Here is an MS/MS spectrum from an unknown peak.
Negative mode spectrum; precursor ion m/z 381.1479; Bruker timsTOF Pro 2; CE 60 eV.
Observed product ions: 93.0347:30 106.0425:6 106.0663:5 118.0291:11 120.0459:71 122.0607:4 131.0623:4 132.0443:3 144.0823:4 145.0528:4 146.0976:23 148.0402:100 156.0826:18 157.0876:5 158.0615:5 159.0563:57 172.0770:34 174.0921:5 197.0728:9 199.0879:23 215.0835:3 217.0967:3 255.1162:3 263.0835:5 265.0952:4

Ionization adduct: [M-H]-. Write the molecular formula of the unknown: C21H22N2O5. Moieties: carboxylic acid; amide; lactam; benzene ring. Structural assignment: Cc1ccc(N2CCCC2=O)c(C(=O)NCc2cccc(OCC(=O)O)c2)c1.
